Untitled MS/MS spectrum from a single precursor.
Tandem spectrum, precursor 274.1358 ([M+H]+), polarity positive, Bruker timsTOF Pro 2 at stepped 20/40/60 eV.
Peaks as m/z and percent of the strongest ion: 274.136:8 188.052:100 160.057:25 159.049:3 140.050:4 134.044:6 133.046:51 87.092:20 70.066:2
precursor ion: C15H17FN3O+
fragments: 188.052 C11H7FNO+, 160.057 C10H7FN+, 87.092 C4H11N2+
formula: C15H16FN3O
rdbe: 9
groups: amide; primary amine; benzene ring; pyrrolidine; aryl fluoride
smiles: NC1CCN(C(=O)c2c[nH]cc2-c2ccc(F)cc2)C1
